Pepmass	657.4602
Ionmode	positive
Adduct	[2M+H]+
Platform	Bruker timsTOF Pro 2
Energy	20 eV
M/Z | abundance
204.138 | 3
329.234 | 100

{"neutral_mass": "328.2263", "formula": "C19H28N4O", "fragments": "329.234 C19H29N4O+, 204.138 C13H18NO+", "smiles": "Cc1c(NCC(C)(C)C)cccc1C(=O)NCCc1cnn(C)c1"}
